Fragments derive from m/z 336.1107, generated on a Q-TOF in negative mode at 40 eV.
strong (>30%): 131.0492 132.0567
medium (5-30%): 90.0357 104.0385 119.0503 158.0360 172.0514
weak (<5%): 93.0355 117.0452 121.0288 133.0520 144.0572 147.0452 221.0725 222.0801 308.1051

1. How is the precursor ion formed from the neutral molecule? [M-H]-
2. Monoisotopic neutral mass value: 337.1175
3. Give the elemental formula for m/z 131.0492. C9H7O-
4. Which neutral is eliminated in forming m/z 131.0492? C8H7N5O2
5. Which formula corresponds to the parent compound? C17H15N5O3
6. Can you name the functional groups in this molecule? amide; benzene ring
7. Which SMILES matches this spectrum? O=C(CCc1ccc2c(c1)OCO2)Nc1cccc(-n2cnnn2)c1
